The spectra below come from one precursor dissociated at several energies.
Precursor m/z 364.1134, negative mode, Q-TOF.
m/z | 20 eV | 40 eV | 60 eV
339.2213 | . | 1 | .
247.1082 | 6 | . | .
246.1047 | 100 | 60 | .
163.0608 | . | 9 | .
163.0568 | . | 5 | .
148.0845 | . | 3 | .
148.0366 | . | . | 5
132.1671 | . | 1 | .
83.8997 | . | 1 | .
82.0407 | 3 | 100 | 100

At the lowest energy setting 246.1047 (C13H13FN3O-) is the base peak; at the highest, 82.0407 (C3H4N3-) is.
adduct: [M-H]-
fragments: 246.1047 C13H13FN3O-; 82.0407 C3H4N3-
formula: C17H20FN3O3S
smiles: C1C(n2nccc2NC(=O)CC(C)c2ccc(F)cc2)CCS1(=O)=O
